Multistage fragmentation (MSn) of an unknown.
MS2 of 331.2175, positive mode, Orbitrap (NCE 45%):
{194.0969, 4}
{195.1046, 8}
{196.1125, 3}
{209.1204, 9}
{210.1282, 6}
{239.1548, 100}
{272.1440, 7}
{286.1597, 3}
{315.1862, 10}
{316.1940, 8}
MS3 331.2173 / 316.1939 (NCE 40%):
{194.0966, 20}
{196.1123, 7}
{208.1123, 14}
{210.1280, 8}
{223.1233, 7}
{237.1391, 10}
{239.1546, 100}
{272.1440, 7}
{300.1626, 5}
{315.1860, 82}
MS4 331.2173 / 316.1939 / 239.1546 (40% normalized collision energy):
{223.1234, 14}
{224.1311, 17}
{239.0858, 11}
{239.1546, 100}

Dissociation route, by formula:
C23H27N2+, minus CH3 gives C22H24N2+, minus C6H5 gives C16H19N2+
Adduct	[M+H]+
Formula	C23H26N2
Class	Benzenoids > Triphenyl compounds
Smiles	CN(C)c1ccc(C(c2ccccc2)c2ccc(N(C)C)cc2)cc1
Name	Leucomalachite green
